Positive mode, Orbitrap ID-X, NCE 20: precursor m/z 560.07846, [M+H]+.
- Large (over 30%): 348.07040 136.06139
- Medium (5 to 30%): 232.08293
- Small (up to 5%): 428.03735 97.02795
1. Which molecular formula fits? C15H23N5O14P2
2. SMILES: Nc1ncnc2c1ncn2C1OC(COP(=O)(O)OP(=O)(O)OCC(O)C(O)C(O)C=O)C(O)C1O
3. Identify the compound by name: Adenosine 5'-diphosphoribose
